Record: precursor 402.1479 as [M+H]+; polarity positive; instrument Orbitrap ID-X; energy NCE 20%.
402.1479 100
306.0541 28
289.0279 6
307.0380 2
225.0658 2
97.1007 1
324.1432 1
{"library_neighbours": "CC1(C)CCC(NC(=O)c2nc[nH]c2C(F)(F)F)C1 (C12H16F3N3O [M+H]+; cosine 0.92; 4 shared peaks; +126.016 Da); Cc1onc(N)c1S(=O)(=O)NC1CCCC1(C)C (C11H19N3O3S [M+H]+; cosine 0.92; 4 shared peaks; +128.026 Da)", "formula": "C20H23N3O4S", "fragments": "306.0541 C13H12N3O4S+, 289.0279 C13H9N2O4S+", "smiles": "S(=O)(=O)(NC1CCCCCC1)c1ccc2c(c1)C(=O)N(C)c1ncccc1O2"}
